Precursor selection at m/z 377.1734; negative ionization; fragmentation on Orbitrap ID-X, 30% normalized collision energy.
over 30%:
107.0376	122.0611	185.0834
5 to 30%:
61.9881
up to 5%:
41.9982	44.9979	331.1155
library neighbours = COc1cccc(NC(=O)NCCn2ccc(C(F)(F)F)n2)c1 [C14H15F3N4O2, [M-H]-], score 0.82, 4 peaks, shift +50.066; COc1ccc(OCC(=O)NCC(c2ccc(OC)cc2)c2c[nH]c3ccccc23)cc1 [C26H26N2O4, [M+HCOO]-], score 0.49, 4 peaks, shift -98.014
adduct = [M-H]-
formula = C20H22N6O2
rdbe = 13
groups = methoxy; urea; benzene ring; pyrazole
smiles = COc1ccccc1NC(=O)NCCn1nc(-c2cnccn2)cc1C1CC1
